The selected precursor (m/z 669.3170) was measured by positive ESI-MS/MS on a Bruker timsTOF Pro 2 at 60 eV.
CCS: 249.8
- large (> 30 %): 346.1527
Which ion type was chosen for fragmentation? [2M+Na]+
Monoisotopic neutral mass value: 323.1634
Give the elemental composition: C19H21N3O2
What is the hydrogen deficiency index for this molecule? 11
